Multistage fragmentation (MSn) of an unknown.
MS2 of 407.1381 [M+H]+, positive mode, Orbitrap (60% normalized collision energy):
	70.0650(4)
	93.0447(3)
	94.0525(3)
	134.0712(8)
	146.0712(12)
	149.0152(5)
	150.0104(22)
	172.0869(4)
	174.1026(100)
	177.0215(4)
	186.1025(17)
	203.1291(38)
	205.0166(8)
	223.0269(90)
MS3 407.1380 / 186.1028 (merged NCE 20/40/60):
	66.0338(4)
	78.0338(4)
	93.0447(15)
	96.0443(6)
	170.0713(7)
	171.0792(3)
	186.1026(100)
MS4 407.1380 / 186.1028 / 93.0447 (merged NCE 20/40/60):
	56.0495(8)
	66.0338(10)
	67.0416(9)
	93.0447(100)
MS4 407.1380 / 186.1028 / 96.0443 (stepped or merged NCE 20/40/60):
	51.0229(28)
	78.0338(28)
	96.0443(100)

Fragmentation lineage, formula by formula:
C21H20ClN6O+, minus C10H8ClN3O gives C11H12N3+
Which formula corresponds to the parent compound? C21H19ClN6O. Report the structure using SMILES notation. c1cc(Cl)ccc1-c1cc(C(=O)N2CCCC(c3nnc4ccccn34)C2)[nH]n1.
